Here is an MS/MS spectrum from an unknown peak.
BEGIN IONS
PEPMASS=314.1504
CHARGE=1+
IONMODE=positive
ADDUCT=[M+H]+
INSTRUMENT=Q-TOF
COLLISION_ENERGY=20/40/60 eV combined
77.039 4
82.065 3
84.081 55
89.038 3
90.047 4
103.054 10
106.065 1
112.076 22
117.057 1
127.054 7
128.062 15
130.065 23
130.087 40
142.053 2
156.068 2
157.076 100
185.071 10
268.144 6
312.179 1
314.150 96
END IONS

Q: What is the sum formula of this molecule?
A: C17H19N3O3
Q: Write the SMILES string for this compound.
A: CC1(C(=O)O)CCN(C(=O)Cc2ccc(-n3cccn3)cc2)C1
